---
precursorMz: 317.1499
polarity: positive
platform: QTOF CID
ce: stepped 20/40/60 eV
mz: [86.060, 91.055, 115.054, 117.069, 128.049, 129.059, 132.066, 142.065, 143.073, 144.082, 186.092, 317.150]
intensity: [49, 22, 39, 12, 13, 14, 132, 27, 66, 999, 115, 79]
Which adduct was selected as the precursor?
[M+H]+
Formulas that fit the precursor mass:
C17H20N2O4 (+1.0 ppm), C20H19F3 (-4.0 ppm), C16H25ClO4 (-4.8 ppm), C10H17FN8O3 (+5.9 ppm), C11H22F2N2O6 (-6.2 ppm); 46 CHNOPSFCl formulas within 10 ppm
Which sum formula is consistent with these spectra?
C17H20N2O4
Fragment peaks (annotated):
186.092 C12H12NO+, 144.082 C10H10N+, 143.073 C10H9N+, 132.066 C5H10NO3+, 115.054 C9H7+, 86.060 C4H8NO+
Propose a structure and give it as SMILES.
Cc1cccc2c(CCC(=O)N3CCOC(C(=O)O)C3)c[nH]c12
Q: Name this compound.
4-[3-(7-methyl-1H-indol-3-yl)propanoyl]morpholine-2-carboxylic acid
